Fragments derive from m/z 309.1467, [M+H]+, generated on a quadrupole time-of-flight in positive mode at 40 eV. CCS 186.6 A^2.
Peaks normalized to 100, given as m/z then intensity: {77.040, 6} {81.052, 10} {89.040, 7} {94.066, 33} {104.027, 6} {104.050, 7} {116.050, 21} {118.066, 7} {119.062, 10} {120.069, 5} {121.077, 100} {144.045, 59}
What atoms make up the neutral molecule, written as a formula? C16H16N6O
Substructures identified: amide; benzene ring; pyrazole
Annotated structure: O=C(NC1CCc2[nH]ncc2C1)c1ccc(-n2ccnn2)cc1
